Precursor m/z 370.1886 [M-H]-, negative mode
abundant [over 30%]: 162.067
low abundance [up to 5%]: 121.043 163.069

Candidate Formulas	C19H25N5O3 (+0.4 ppm), C15H29F3N3O2P (+2.5 ppm), C9H23F6N9 (-5.9 ppm); 49 CHNOPSFCl formulas within 10 ppm
Formula	C19H25N5O3
Fragments	162.067 C8H8N3O-
Smiles	C=CCNC(=O)C1(NC(=O)c2cc(Cn3cc(C)cn3)on2)CCCCC1
Instrument	Bruker timsTOF Pro 2
Collision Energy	20 eV
Ccs	200.3
